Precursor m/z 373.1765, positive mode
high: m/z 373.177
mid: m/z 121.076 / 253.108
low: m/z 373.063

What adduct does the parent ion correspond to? [M+H]+. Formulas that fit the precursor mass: C13H21F5N6O (-1.3 ppm), C21H20N6O (-1.7 ppm), C23H23F3O (-2.4 ppm); 39 CHNOPSFCl formulas within 5 ppm. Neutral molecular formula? C21H20N6O. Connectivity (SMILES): Cc1nc(N2CCN(c3ccccn3)CC2)nc2oc(-c3ccccc3)nc12. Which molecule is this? 1-{7-METHYL-2-PHENYL-[1,3]OXAZOLO[5,4-D]PYRIMIDIN-5-YL}-4-(PYRIDIN-2-YL)PIPERAZINE. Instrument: Orbitrap ID-X. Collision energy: NCE 20.
